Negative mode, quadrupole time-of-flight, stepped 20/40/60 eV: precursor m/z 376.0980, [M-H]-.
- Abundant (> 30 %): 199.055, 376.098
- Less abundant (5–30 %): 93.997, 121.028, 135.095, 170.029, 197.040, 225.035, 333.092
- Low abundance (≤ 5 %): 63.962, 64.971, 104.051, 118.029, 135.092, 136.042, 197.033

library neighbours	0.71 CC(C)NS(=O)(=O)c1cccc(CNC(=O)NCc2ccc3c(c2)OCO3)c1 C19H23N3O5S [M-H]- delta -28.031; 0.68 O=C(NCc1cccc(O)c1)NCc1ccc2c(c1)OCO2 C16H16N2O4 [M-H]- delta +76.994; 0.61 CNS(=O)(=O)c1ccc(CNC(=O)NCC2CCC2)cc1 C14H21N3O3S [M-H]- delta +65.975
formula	C17H19N3O5S
precursor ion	C17H18N3O5S-
fragments	333.092 C16H17N2O4S-, 199.055 C8H11N2O2S-, 93.997 CH4NO2S-
name	3-[(1,3-dioxaindan-5-yl)methyl]-1-{[3-(methylsulfamoyl)phenyl]methyl}urea
smiles	c1cc(CNC(=O)NCc2cccc(S(=O)(=O)NC)c2)cc2c1OCO2
